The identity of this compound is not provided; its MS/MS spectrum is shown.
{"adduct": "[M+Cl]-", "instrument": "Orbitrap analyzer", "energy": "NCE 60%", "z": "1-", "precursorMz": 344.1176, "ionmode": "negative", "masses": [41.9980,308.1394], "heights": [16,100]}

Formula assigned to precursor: C18H19ClN3O2-
Neutral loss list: ClH (hydrogen chloride) to 308.1394
Elemental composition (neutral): C18H19N3O2
Degrees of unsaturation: 11
List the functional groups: amide; benzene ring; pyridine; piperidine
Please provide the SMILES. O=C(Nc1cccc(C(=O)N2CCCCC2)c1)c1ccncc1
Can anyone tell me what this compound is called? N-[3-(1-piperidinylcarbonyl)phenyl]isonicotinamide
